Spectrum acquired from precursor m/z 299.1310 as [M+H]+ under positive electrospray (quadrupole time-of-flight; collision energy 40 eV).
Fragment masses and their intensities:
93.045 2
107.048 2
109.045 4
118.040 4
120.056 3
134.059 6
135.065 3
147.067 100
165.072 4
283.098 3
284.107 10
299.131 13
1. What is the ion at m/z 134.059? C8H8NO+
2. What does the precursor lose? CH3 (a methyl radical) to 284.107
3. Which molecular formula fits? C16H15FN4O
4. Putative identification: 7-fluoro-6-methoxy-2-{7H-pyrrolo[2,3-d]pyrimidin-4-yl}-1,2,3,4-tetrahydroisoquinoline
5. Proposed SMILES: COc1cc2c(cc1F)CN(c1ncnc3[nH]ccc13)CC2
